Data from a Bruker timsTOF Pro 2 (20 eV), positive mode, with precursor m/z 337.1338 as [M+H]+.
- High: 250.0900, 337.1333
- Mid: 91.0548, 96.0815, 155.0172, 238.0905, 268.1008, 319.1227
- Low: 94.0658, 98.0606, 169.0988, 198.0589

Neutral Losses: H2O (water) to 319.1227
Formula: C15H20N4O3S
Groups: alcohol, sulfonamide, benzene ring, piperidine
Smiles: Cc1cccc(S(=O)(=O)N2CCCC(O)(Cn3ccnn3)C2)c1
